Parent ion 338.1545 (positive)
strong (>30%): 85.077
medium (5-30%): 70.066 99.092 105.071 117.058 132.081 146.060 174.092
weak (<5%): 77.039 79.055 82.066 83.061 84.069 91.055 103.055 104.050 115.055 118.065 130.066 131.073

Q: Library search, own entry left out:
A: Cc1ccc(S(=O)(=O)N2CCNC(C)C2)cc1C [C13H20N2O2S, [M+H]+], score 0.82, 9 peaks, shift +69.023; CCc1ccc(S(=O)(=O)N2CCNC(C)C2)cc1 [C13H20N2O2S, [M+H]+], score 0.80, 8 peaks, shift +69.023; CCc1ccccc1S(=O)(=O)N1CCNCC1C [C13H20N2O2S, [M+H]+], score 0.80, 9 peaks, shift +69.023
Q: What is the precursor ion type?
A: [M+H]+
Q: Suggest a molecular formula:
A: C16H23N3O3S
Q: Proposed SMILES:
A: C1Cc2ccc(S(=O)(=O)N3CCNCC3C)cc2N(C(C)=O)C1
Q: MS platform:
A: Bruker timsTOF Pro 2
Q: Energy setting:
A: 60 eV
Q: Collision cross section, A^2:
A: 176.3
